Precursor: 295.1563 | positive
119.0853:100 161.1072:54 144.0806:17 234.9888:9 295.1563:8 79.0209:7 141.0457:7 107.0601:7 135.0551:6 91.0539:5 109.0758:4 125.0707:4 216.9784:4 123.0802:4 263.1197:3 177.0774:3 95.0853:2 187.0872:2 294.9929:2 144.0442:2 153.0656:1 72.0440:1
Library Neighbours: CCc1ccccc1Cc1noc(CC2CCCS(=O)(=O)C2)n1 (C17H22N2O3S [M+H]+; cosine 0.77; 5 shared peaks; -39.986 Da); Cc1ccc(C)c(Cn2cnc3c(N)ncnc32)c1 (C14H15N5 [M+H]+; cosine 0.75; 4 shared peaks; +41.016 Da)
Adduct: [M+H]+
Candidate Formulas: C16H23ClN2O (-2.9 ppm), C17H18N4O (+3.3 ppm), C13H26O5S (-3.6 ppm), C9H19F5N4O (+3.8 ppm), C17H26S2 (+4.9 ppm); 11 CHNOPSFCl formulas within 5 ppm
Formula: C17H18N4O
Precursor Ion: C17H19N4O+
Fragments: 161.1072 C10H13N2+, 135.0551 C7H7N2O+, 119.0853 C9H11+, 109.0758 C6H9N2+, 107.0601 C6H7N2+
Smiles: CC(c1cnccn1)c1nc(C(C)(C)c2ccccc2)no1
Instrument: Orbitrap ID-X
Collision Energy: 20% (normalized)
